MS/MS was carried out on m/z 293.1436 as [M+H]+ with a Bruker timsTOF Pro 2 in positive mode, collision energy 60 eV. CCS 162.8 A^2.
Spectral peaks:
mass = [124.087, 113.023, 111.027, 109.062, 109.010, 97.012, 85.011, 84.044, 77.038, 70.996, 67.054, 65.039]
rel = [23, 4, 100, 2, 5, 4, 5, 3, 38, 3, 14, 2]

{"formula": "C14H20N4OS", "groups": "tertiary amine; morpholine; thiophene", "smiles": "CCc1n[nH]c(C2CN(CCc3cccs3)CCO2)n1"}
